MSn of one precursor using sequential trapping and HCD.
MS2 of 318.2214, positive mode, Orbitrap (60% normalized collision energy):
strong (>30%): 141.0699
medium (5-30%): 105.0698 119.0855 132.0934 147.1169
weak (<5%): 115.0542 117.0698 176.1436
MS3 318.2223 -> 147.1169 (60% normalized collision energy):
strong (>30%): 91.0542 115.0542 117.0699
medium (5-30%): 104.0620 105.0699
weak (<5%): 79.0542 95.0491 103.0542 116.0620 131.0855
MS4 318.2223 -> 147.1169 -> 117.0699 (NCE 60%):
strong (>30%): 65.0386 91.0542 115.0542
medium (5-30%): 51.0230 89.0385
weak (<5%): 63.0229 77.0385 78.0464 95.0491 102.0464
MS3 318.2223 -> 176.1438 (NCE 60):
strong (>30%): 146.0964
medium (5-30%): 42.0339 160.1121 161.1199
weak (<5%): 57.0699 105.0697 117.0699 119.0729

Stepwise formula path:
C23H28N+ -(C12H13N)-> C11H15+ -(C2H6)-> C9H9+
C23H28N+ -(C11H10)-> C12H18N+
ADDUCT	[M+H]+
FORMULA	C23H27N
SMILES	CN(Cc1ccc(C(C)(C)C)cc1)Cc1cccc2ccccc12
NAME	butenafine
